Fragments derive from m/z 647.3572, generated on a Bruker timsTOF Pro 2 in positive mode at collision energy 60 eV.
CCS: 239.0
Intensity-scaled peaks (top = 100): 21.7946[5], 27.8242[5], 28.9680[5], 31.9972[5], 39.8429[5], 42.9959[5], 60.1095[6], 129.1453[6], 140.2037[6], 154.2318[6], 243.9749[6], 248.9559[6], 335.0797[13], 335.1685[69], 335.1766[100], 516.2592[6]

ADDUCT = [2M+Na]+
FORMULA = C19H24N2O2
SMILES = O=C(NCCc1cccc2ccccc12)NCC1CCCC1O
